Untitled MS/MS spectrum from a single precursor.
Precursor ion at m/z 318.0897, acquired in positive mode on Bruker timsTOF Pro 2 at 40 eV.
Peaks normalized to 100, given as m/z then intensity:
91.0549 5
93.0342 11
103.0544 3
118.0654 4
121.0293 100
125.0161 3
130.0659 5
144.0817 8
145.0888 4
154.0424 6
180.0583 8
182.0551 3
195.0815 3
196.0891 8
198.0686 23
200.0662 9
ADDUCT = [M+H]+
PRECURSOR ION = C17H17ClNO3+
FORMULA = C17H16ClNO3
RDBE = 10
SMILES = O=C(c1ccccc1O)N1CCOC(c2ccccc2Cl)C1
NAME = 2-[2-(2-chlorophenyl)morpholine-4-carbonyl]phenol
